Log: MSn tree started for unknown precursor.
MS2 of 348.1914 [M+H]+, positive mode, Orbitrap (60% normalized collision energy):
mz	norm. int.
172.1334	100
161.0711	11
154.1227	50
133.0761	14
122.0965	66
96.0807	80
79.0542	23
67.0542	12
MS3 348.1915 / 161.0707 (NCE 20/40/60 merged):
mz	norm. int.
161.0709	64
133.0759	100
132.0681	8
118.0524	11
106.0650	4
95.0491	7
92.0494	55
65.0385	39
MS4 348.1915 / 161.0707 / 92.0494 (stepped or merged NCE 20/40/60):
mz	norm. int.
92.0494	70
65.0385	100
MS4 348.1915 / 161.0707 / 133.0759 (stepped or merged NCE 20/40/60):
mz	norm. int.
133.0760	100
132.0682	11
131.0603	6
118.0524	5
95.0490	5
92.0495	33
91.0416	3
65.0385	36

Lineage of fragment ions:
C18H26N3O4+, minus C9H17NO3 gives C9H9N2O+, minus C3H3NO gives C6H6N+
C18H26N3O4+, minus C9H17NO3 gives C9H9N2O+, minus CO gives C8H9N2+
Q: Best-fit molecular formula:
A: C18H25N3O4
Q: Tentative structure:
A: N1(C(=O)C(C)N2CCC(O)(COC)CC2)CC(=O)Nc2ccccc21
